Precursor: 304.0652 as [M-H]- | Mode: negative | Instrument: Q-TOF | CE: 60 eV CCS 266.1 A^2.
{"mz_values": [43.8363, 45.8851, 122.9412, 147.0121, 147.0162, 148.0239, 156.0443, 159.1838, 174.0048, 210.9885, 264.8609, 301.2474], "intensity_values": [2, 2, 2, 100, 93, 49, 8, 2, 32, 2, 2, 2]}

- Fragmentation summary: 174.0048 C9H4NOS-; 148.0239 C8H6NS-; 147.0162 C8H5NS-
- Neutral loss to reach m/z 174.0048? C6H10O3
- Formula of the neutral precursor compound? C15H15NO4S
- What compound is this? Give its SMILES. O=C(COCC1CC1)Nc1ccc2sc(C(=O)O)cc2c1
- Any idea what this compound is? 5-[2-(cyclopropylmethoxy)acetamido]-1-benzothiophene-2-carboxylic acid
